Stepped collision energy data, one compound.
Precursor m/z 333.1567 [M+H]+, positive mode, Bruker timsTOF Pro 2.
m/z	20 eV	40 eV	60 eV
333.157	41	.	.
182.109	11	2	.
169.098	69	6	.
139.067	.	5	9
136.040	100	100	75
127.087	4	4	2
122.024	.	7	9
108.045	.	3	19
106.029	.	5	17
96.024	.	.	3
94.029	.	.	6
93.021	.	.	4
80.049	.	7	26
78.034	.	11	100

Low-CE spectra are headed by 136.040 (C7H6NO2+); high-CE spectra are headed by 78.034 (C5H4N+).
Formula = C16H20N4O4
Name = 4-(2-methoxypyridine-3-carbonyl)-2-[5-(propan-2-yl)-1,3,4-oxadiazol-2-yl]morpholine
Smiles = COc1ncccc1C(=O)N1CCOC(c2nnc(C(C)C)o2)C1
